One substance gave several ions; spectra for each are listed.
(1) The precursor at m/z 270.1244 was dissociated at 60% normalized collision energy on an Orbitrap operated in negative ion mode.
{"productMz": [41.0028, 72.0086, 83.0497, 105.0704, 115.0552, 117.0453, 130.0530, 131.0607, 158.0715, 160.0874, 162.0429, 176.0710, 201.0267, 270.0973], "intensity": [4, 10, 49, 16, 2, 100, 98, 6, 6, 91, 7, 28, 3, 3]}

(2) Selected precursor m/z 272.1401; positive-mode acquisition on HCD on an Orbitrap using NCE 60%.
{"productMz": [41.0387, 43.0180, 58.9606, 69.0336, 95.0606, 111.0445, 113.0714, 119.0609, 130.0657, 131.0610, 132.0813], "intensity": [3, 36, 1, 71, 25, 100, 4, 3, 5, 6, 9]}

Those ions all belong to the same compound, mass 271.1317 from 270.1244 as [M-H]-; 271.1328 from 272.1401 as [M+H]+.
{"formula": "C15H17N3O2", "fragments": "from the [M-H]- precursor, 160.0874 C9H10N3-, 158.0715 C9H8N3-, 130.0530 C8H6N2-, 117.0453 C7H5N2-, 83.0497 C5H7O-", "smiles": "CC1=C(C(=O)N(C)Cc2nc3ccccc3[nH]2)CCO1"}
